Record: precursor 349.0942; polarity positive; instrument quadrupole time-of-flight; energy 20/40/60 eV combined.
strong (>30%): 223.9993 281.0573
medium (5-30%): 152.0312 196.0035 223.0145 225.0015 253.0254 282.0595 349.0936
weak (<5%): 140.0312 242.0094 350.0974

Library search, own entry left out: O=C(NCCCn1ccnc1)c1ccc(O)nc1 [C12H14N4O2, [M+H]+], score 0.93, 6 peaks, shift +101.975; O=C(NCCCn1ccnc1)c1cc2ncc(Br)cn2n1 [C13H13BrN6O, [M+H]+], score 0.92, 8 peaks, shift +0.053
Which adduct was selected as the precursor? [M+H]+
Formulas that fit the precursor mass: C11H18F2O10 (+0.3 ppm), C16H14F2N4OS (+3.7 ppm), C8H13ClF4N8O (+9.3 ppm); 106 CHNOPSFCl formulas within 10 ppm
Formula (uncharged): C16H14F2N4OS
Assign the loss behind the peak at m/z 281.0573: C3H4N2
Which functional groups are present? amide, benzene ring, imidazole, thiazole, aryl fluoride
Structure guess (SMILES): O=C(NCCCn1ccnc1)c1csc(-c2c(F)cccc2F)n1
